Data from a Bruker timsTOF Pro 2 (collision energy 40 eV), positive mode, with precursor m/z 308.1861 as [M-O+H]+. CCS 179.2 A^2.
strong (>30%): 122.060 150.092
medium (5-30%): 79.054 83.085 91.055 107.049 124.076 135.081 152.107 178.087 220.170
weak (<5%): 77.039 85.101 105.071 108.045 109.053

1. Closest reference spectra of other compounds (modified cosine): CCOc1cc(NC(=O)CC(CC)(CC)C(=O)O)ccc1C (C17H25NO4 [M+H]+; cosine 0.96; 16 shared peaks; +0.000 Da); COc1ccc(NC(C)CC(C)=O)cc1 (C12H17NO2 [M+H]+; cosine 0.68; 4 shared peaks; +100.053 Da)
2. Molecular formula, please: C18H21N5O
3. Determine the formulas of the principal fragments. 152.107 C7H12N4+, 150.092 C7H10N4+, 135.081 C7H9N3+, 107.049 C5H5N3+, 91.055 C7H7+
4. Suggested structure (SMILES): O=C(C1CC1c1cccnc1)N1CCC(Nc2cccnn2)CC1
